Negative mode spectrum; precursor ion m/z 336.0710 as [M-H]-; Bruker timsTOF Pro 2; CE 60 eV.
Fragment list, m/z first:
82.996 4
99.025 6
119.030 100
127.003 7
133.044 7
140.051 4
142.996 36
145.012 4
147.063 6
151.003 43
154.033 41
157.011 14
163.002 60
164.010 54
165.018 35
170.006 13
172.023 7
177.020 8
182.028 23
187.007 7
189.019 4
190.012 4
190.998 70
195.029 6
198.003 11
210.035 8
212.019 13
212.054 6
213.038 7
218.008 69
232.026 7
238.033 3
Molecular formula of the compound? C16H16FNO4S. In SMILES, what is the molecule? COCc1c(C(=O)N2CCCC2C(=O)O)sc2cccc(F)c12.
